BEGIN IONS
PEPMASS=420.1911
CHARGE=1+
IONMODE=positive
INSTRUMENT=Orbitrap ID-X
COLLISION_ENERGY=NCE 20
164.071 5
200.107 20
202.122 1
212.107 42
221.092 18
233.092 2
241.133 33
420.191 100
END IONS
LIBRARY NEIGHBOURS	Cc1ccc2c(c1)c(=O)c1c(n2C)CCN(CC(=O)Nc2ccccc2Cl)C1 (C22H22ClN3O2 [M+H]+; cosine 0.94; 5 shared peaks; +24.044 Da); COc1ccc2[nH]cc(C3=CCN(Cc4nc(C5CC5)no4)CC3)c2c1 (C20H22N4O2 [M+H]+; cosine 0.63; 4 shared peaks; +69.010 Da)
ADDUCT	[M+H]+
NEUTRAL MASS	419.1845
CANDIDATE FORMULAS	C24H25N3O4 (-1.6 ppm), C16H30Cl2F3N5 (+1.9 ppm), C15H34ClN3O6S (-4.4 ppm); 60 CHNOPSFCl formulas within 5 ppm
FORMULA	C24H25N3O4
FRAGMENTS	241.133 C15H17N2O+, 221.092 C11H13N2O3+, 212.107 C14H14NO+, 200.107 C13H14NO+, 164.071 C9H10NO2+
SMILES	Cc1cc(C)c2[nH]c3c(c(=O)c2c1)CN(CC(=O)Nc1ccc2c(c1)OCCO2)CC3
